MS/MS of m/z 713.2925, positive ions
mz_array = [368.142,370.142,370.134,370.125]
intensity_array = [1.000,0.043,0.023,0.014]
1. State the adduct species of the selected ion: [2M+Na]+
2. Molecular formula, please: C18H23N3O2S
3. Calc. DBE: 9
4. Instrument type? Bruker timsTOF Pro 2
5. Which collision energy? 40 eV
6. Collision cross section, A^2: 259.1
